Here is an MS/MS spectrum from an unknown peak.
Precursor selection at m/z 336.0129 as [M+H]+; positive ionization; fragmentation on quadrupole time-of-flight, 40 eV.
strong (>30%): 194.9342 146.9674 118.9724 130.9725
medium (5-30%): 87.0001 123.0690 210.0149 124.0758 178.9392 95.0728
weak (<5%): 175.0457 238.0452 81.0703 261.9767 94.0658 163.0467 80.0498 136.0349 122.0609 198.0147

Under [M+H]+, neutral M equals 336.0129 - 1.0073 = 335.0056 Da.
formula_candidates=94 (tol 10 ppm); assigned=C12H14ClNO4S2; error=+1.0 ppm; rdbe=6
The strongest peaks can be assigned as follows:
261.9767 C9H9ClNO2S2+, loss of C3H6O2
194.9342 C5H4ClO2S2+, loss of C7H11NO2
178.9392 C5H4ClOS2+, loss of C7H11NO3
130.9725 C5H4ClS+, loss of C7H11NO4S
124.0758 C7H10NO+, loss of C5H5ClO3S2
123.0690 C7H9NO+, loss of C5H6ClO3S2
118.9724 C4H4ClS+, loss of C8H11NO4S
95.0728 C6H9N+, loss of C6H6ClO4S2
81.0703 C6H9+, loss of C6H6ClNO4S2
Annotated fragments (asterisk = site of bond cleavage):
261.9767 *C1CCC(*)N1S(=O)(=O)c1cc(C)c(Cl)s1
194.9342 *S(=O)(=O)c1cc(C)c(Cl)s1
130.9725 *c1cc(C)c(Cl)s1
124.0758 *C(=O)C1CC2CCC1N2*
Best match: 7-[(5-chloro-4-methylthiophen-2-yl)sulfonyl]-7-azabicyclo[2.2.1]heptane-2-carboxylic acid (C12H14ClNO4S2), SMILES Cc1cc(S(=O)(=O)N2C3CCC2C(C(=O)O)C3)sc1Cl
